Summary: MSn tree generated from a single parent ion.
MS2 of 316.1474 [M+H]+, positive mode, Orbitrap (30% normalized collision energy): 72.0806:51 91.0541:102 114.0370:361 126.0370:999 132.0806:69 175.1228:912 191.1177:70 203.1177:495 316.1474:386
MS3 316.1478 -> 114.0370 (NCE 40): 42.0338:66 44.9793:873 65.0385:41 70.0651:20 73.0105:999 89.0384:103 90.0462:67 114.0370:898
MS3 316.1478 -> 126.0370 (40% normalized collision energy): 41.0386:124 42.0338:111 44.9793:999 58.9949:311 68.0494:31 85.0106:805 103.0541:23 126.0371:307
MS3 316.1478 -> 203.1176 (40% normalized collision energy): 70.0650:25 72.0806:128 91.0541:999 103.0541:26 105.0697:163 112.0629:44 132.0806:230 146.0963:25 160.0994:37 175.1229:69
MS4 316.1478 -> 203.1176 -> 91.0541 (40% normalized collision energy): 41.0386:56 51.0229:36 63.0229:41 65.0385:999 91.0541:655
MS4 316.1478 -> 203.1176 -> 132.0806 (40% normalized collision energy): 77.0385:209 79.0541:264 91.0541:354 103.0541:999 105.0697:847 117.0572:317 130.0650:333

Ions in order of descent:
C17H22N3OS+ -(C12H14N2O)-> C5H8NS+
C17H22N3OS+ -(C11H14N2O)-> C6H8NS+
C17H22N3OS+ -(C5H7NS)-> C12H15N2O+ -(C5H8N2O)-> C7H7+
C17H22N3OS+ -(C5H7NS)-> C12H15N2O+ -(C3H5NO)-> C9H10N+
Which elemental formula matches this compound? C17H21N3OS. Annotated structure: Cc1nc(C)c(CN2CCN(Cc3ccccc3)C(=O)C2)s1.
